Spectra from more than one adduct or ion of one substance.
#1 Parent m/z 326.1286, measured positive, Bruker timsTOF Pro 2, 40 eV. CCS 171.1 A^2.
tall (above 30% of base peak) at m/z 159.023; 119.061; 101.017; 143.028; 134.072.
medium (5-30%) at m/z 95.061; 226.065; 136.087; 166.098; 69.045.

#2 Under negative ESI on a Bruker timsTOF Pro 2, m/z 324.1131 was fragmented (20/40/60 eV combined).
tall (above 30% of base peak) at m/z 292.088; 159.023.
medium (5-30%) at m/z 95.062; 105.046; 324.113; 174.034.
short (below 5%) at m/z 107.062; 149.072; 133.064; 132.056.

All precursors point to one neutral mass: 325.1213 from 326.1286 as [M+H]+; 325.1204 from 324.1131 as [M-H]-.
What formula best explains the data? C13H19N5O3S. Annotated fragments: from the [M-H]- precursor, 292.088 C12H14N5O2S-; 174.034 C5H8N3O2S-; 159.023 C5H7N2O2S-; 105.046 C6H5N2-; 95.062 C5H7N2-. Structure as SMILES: COC1CC(c2ncc[nH]2)N(S(=O)(=O)c2cn(C)c(C)n2)C1.
